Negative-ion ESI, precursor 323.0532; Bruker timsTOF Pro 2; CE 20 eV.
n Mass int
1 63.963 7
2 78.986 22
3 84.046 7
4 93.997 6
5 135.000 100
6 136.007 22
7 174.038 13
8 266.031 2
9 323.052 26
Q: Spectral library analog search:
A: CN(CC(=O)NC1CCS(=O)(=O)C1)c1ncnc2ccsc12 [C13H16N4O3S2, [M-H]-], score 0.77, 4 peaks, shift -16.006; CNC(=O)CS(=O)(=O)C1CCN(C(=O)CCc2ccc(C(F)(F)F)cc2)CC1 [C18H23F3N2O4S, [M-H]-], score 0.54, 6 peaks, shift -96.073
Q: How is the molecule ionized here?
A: [M-H]-
Q: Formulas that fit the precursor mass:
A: C14H16N2O3S2 (+0.7 ppm), C19H10F2O3 (+2.1 ppm), C8H13ClF4N4O3 (-2.3 ppm), C12H18FO5PS (+2.5 ppm), C8H19Cl2FN4O2S (+4.6 ppm); 95 CHNOPSFCl formulas within 10 ppm
Q: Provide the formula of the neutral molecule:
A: C14H16N2O3S2
Q: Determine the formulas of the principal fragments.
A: 174.038 C10H8NS-; 136.007 C3H6NO3S-; 135.000 C3H5NO3S-; 93.997 CH4NO2S-; 78.986 CH3O2S-; 63.963 O2S-
Q: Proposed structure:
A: CNC(=O)CS(=O)(=O)Cc1sc(-c2ccccc2)nc1C
